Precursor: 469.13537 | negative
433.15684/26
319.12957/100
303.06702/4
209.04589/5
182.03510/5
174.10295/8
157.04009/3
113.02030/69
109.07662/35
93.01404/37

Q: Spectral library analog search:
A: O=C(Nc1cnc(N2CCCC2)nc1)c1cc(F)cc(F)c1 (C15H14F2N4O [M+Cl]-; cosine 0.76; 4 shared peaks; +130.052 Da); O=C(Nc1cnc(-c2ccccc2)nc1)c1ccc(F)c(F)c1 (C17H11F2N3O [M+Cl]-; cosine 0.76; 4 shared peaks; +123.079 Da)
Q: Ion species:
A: [M+Cl]-
Q: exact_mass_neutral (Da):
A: 434.1667
Q: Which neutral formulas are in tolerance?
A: C23H28FO5P (+0.3 ppm), C16H32ClFN2O6S (+1.4 ppm), C23H20F2N6O (-1.6 ppm), C15H27N6O7P (-4.4 ppm); 98 CHNOPSFCl formulas within 5 ppm
Q: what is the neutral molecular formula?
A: C23H20F2N6O
Q: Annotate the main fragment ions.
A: 113.02030 C6H3F2-, 109.07662 C6H9N2-, 93.01404 C6H2F-
Q: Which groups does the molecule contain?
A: amide; aniline nitrogen; benzene ring; pyrazole; aryl fluoride
Q: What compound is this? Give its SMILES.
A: Cc1nn(-c2ccc(Nc3ccc(NC(=O)c4c(F)cccc4F)cc3)nn2)c(C)c1C
Q: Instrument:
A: Orbitrap ID-X, MSn scans merged into one pseudo-MS2
Q: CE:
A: stepped or merged NCE 15/20/40/60
